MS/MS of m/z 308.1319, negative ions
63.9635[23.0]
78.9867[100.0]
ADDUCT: [M-H]-
FORMULA: C16H23NO3S
RDBE: 6
GROUPS: amide; sulfone; benzene ring
SMILES: CC(C)(CCS(C)(=O)=O)NC(=O)C1CC1c1ccccc1
INSTRUMENT: Bruker timsTOF Pro 2
COLLISION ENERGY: 40 eV
CCS: 176.9
